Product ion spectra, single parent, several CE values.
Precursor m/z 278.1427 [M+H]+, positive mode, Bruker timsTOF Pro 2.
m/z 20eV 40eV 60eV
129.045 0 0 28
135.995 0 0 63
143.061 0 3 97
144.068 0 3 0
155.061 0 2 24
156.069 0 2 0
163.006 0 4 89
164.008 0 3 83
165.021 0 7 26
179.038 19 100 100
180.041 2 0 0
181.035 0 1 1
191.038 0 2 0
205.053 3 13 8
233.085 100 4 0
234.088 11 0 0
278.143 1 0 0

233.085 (C13H14ClN2+) rules the low-energy spectrum, and 179.038 (C9H8ClN2+) rules the high-energy one.
FORMULA: C15H20ClN3
SMILES: c1(N2CCCC(N(C)C)CC2)ccc(C#N)c(Cl)c1
